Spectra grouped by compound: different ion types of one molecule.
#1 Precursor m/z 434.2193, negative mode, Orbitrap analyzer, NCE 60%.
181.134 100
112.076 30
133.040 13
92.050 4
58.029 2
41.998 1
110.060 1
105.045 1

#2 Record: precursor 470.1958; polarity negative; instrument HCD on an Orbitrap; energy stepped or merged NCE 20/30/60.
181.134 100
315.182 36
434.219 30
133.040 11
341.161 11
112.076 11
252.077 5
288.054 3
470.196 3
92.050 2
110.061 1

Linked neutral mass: 435.2266 from 434.2193 as [M-H]-; 435.2264 from 470.1958 as [M+Cl]-
{"formula": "C24H29N5O3", "fragments": "from the [M+Cl]- precursor, 434.219 C24H28N5O3-, 341.161 C18H21N4O3-, 315.182 C17H23N4O2-, 181.134 C10H17N2O-, 133.040 C7H5N2O-", "name": "N3-(CYCLOPROPYLMETHYL)-N1-{4-[(PHENYLCARBAMOYL)AMINO]PHENYL}PIPERIDINE-1,3-DICARBOXAMIDE", "smiles": "O=C(Nc1ccccc1)Nc1ccc(NC(=O)N2CCCC(C(=O)NCC3CC3)C2)cc1"}
